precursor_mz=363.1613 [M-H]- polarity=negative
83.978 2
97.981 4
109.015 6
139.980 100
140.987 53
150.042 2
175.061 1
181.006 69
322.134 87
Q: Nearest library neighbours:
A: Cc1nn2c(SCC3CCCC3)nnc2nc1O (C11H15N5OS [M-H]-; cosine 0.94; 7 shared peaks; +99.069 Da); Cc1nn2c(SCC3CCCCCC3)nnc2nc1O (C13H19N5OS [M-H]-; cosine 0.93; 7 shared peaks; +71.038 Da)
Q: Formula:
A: C16H24N6O2S
Q: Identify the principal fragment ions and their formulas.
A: 322.134 C14H20N5O2S-
Q: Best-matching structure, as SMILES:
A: Cc1nn2c(SCC3CCN(C(=O)C(C)(C)C)CC3)nnc2nc1O
Q: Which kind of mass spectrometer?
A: Bruker timsTOF Pro 2
Q: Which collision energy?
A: 40 eV
Q: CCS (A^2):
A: 195.0
